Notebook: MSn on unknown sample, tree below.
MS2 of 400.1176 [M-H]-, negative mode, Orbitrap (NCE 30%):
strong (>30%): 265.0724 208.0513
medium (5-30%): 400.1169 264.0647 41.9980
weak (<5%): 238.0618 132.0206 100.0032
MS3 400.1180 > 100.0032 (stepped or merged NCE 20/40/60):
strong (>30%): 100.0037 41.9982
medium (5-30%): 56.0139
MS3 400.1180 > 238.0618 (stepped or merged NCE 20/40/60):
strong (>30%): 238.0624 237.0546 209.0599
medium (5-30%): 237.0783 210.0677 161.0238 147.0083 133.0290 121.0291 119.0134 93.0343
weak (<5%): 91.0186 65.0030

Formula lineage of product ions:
C24H18NO5- -(C21H16O2)-> C3H2NO3-
C24H18NO5- -(C9H8NO2)-> C15H10O3-
formula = C24H19NO5
smiles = O=C(O)CNC(=O)c1c(-c2ccccc2)oc2ccc(OCc3ccccc3)cc12
